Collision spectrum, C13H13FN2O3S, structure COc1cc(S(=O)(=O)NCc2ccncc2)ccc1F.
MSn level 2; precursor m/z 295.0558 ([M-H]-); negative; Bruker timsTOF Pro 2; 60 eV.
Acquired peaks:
-----
- 63.9633:90 [O2S-]
- 64.9703:164 [HO2S-]
- 75.0235:32 [C6H3-]
- 78.0352:72 [C5H4N-]
- 89.0027:92 [C6HO-]
- 90.0114:102 [C6H2O-]
- 105.0339:55 [C7H5O-]
- 110.0176:999 [C6H3FO-]
- 126.0128:258
- 136.0203:46
- 138.0355:70
- 215.0623:349
-----
CCS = 165.8
